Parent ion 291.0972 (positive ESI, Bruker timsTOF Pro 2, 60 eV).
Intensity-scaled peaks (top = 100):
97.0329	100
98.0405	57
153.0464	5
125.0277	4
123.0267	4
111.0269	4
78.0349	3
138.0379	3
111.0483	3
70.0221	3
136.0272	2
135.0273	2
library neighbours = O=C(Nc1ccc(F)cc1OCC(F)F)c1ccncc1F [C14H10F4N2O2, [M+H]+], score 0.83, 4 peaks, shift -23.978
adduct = [M+H]+
formula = C15H15FN2OS
fragments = 153.0464 C7H6FN2O+; 125.0277 C6H4FNO+; 123.0267 C7H7S+; 98.0405 C5H5FN+; 97.0329 C5H4FN+
rdbe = 9
groups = amide, pyridine, thiophene, aryl fluoride
smiles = CCC1c2ccsc2CCN1C(=O)c1ccncc1F
